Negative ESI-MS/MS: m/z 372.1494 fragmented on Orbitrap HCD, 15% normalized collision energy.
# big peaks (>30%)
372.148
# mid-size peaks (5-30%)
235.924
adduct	[M+Cl]-
neutral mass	337.1802
candidate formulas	C17H24FN3O3 (-0.5 ppm), C18H28NO3P (-2.0 ppm), C12H24F5N3O2 (+3.4 ppm); 16 CHNOPSFCl formulas within 5 ppm
formula	C17H24FN3O3
precursor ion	C17H24ClFN3O3-
